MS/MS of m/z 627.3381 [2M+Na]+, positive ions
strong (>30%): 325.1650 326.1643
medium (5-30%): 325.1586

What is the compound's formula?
C16H22N4O2
Instrument:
Bruker timsTOF Pro 2
Energy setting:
40 eV
Collision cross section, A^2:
243.1
